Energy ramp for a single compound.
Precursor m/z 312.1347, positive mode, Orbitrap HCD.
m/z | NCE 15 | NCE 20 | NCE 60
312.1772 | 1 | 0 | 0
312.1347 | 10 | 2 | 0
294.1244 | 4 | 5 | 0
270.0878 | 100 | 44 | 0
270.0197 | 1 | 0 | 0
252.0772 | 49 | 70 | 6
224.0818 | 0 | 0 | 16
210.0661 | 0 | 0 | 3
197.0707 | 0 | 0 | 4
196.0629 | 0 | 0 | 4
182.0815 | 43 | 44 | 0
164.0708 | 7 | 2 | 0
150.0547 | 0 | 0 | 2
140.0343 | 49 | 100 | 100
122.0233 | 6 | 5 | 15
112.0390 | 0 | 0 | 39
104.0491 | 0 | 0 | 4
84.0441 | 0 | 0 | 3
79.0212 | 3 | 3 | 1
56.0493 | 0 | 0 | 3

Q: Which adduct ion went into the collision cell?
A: [M+H]+
Q: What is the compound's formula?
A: C17H17N3O3
Q: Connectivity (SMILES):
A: CC(C)Oc1ncccc1C(=O)Nc1ccc2c(c1)CC(=O)N2
